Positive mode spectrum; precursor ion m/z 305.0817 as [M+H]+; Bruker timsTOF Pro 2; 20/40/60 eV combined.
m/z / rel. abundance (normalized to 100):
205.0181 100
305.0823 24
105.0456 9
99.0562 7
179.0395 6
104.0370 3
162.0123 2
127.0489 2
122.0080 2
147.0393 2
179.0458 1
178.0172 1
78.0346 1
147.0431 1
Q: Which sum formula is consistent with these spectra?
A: C12H12N6O2S
Q: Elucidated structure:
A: O=C1CN(C(=O)Nc2nnc(-c3ccccn3)s2)CCN1
